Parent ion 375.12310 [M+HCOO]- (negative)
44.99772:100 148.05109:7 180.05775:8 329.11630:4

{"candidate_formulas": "C17H19ClN4O (+0.5 ppm), C12H24F2N2O2S2 (+0.5 ppm), C13H28FO2PS2 (-1.0 ppm), C20H20F2S (-1.5 ppm), C14H19F5O3 (-1.6 ppm); 29 CHNOPSFCl formulas within 5 ppm", "formula": "C17H19ClN4O", "fragments": "329.11630 C17H18ClN4O-, 180.05775 C10H11ClN-, 148.05109 C7H6N3O-", "neutral_losses": "CH2O2 (formic acid from the adduct) to 329.11630", "smiles": "CC1(C)CN(C(=O)C2CCc3nncn3C2)c2cccc(Cl)c21", "instrument": "Orbitrap ID-X", "collision_energy": "NCE 15"}
